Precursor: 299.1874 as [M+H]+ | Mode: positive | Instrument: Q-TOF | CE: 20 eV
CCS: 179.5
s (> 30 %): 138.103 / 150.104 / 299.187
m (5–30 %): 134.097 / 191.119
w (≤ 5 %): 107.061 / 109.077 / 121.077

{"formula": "C17H22N4O", "groups": "amide, tertiary amine, benzene ring, pyrazole", "smiles": "Cc1ccc(NC(=O)CN2Cc3c[nH]nc3C(C)C2)cc1C"}
